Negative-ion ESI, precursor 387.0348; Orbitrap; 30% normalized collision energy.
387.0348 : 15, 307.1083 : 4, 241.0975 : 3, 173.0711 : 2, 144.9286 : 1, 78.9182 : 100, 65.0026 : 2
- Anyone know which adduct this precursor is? [M-H]-
- Identify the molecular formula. C18H17BrN2O3
- Annotated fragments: 307.1083 C18H15N2O3-; 241.0975 C14H13N2O2-; 78.9182 Br-
- Structure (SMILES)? O=C(Nc1ccc2c(c1)N(C(=O)C1CC1)CCC2)c1ccc(Br)o1
